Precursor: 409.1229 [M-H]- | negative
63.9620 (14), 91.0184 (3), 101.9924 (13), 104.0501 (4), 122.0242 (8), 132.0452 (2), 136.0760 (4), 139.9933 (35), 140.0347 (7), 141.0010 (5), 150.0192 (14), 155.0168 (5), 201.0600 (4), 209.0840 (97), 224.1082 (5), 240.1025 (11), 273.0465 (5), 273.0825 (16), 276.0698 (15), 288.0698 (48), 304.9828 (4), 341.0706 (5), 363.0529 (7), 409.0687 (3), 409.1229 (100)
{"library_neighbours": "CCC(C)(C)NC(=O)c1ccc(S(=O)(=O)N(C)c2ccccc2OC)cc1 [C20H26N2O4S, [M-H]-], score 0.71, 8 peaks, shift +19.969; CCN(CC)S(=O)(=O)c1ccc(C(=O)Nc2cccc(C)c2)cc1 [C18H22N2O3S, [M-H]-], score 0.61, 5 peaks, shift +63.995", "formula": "C22H22N2O4S", "rdbe": "13", "smiles": "COc1ccccc1N(C)S(=O)(=O)c1ccc(C(=O)NCc2ccccc2)cc1", "instrument": "Orbitrap ID-X", "collision_energy": "stepped or merged NCE 20/30/60"}
